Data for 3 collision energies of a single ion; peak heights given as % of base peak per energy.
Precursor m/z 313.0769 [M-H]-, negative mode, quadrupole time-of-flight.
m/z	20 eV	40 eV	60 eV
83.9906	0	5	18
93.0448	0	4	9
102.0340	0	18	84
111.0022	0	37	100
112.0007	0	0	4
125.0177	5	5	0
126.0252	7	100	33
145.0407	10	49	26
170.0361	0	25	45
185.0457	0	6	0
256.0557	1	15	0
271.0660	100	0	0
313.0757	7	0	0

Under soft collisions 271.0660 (C13H11N4OS-) leads; under hard collisions 111.0022 (C4H3N2S-) leads.
1. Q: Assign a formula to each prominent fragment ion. 271.0660 C13H11N4OS-, 170.0361 C9H4N3O-, 145.0407 C8H5N2O-, 126.0252 C5H6N2S-, 111.0022 C4H3N2S-, 102.0340 C7H4N-, 83.9906 C3H2NS-
2. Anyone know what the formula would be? C15H14N4O2S
3. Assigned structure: c1cccc(C(=O)Nc2ncc(CC)s2)c1-c1nnc(C)o1
